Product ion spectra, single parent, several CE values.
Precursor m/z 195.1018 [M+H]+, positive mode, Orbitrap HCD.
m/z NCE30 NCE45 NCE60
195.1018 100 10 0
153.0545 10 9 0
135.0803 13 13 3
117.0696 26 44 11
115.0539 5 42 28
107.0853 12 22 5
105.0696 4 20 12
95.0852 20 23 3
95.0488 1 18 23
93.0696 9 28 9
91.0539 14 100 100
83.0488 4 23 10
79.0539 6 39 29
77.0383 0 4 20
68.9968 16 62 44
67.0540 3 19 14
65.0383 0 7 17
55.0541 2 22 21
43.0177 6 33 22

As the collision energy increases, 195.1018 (C11H15O3+) gives way to 91.0539 (C7H7+) as the dominant ion.
{"fragments": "135.0803 C9H11O+, 117.0696 C9H9+, 115.0539 C9H7+, 107.0853 C8H11+, 105.0696 C8H9+, 95.0488 C6H7O+, 93.0696 C7H9+, 91.0539 C7H7+", "formula": "C11H14O3", "smiles": "C(C)C=Cc1c(OC)cc(=O)oc1C"}
